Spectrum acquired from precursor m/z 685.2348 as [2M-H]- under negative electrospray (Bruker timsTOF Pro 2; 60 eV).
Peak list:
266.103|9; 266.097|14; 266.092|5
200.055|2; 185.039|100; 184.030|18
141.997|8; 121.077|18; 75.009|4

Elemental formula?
C14H21N3O5S
Structure, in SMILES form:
COCC1(C(=O)O)CCCN1S(=O)(=O)c1ccc(N(C)C)nc1
Annotated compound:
1-{[6-(dimethylamino)pyridin-3-yl]sulfonyl}-2-(methoxymethyl)pyrrolidine-2-carboxylic acid
